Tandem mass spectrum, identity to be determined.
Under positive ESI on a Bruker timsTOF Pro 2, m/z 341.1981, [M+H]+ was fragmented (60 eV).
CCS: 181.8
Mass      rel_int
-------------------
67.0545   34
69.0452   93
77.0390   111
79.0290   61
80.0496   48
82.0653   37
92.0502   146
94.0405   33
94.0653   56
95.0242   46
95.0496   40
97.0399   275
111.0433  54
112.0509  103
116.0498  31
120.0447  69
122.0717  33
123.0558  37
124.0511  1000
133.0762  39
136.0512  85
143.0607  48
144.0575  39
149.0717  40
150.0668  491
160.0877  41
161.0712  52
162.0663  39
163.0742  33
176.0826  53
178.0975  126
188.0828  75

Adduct [M+H]+ -> M = 341.1981 - 1.0073 = 340.1908 Da
Candidates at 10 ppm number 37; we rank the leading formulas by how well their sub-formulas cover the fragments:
C19H24N4O2 +2.6 ppm, 100%
C12H21FN10O +7.2 ppm, 100%
C16H25FN4O3 -0.7 ppm, 96%
C16H28N4O2S -7.3 ppm, 96%
C14H25ClN8 +5.2 ppm, 87%
Candidate C19H24N4O2 preferred (+2.6 ppm, RDBE 10); candidates such as C12H21FN10O achieve the same coverage only with more heteroatom kinds.
Explaining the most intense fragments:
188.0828 C10H10N3O+, loss of C9H15NO
178.0975 C9H12N3O+, loss of C10H13NO
150.0668 C7H8N3O+, loss of C12H17NO
136.0512 C6H6N3O+, loss of C13H19NO
124.0511 C5H6N3O+, loss of C14H19NO
97.0399 C4H5N2O+, loss of C15H20N2O
92.0502 C6H6N+, loss of C13H19N3O2
77.0390 C6H5+, loss of C13H20N4O2; phenyl
69.0452 C3H5N2+, loss of C16H20N2O2
Q: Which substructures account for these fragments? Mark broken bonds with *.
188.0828 *C(=O)C1CCN(c2nccnc2*)CC1
150.0668 *N(*)c1nccnc1OC(C)C
97.0399 *Oc1nccnc1*
92.0502 *Nc1ccccc1
Hence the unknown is CC(C)Oc1nccnc1N1CCC(C(=O)Nc2ccccc2)CC1, corresponding to C19H24N4O2.
